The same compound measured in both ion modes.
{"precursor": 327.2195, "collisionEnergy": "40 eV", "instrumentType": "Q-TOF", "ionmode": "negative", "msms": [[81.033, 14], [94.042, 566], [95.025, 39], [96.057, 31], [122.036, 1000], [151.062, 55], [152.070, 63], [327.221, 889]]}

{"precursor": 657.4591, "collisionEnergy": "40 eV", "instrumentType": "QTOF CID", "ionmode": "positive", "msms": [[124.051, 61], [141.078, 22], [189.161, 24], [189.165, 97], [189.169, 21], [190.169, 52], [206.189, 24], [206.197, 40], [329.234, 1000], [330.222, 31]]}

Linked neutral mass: 328.2268 from 327.2195 as [M-H]-; 328.2259 from 657.4591 as [2M+H]+
1. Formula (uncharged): C19H28N4O
2. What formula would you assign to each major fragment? from the [M-H]- precursor, 152.070 C6H8N4O-, 151.062 C6H7N4O-, 122.036 C5H4N3O-, 96.057 C4H6N3-, 94.042 C4H4N3-
3. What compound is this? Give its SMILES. CC(C)(C)c1ccc(C(C)(C)CNC(=O)CCc2nnc[nH]2)cc1
